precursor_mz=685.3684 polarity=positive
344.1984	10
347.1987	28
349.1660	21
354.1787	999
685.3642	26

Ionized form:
[2M+Na]+
Write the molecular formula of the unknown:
C18H25N3O3
Which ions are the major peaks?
354.1787 C18H25N3NaO3+
Which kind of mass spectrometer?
Bruker timsTOF Pro 2
CE:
20 eV
CCS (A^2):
261.8
